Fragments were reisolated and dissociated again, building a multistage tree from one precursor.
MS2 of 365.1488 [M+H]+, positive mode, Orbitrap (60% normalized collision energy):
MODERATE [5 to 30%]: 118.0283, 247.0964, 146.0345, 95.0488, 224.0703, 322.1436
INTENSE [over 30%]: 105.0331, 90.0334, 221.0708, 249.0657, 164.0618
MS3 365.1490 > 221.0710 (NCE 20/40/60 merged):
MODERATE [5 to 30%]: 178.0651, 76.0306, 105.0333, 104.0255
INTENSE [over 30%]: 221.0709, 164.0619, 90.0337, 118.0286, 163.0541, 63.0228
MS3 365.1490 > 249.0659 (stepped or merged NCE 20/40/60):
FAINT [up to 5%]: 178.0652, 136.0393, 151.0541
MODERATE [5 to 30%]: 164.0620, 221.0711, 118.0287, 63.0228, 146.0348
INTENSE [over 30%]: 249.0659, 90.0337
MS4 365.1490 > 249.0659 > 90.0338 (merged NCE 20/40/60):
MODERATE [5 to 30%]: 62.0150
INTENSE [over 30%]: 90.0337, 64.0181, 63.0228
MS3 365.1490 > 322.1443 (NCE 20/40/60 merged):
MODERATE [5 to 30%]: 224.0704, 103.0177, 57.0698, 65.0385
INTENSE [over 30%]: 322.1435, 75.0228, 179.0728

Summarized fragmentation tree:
C21H21N2O4+ -(C7H12O3)-> C14H9N2O+
C21H21N2O4+ -(C6H12O2)-> C15H9N2O2+
C21H21N2O4+ -(CHNO)-> C20H20NO3+
formula	C21H20N2O4
smiles	CC(C)(C)C(=O)COC(=O)c1cccc(-c2nnc(-c3ccccc3)o2)c1
